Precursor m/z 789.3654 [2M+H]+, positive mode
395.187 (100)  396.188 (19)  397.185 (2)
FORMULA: C17H26N6O3S
INSTRUMENT: Bruker timsTOF Pro 2
COLLISION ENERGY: 20 eV
CCS: 261.4
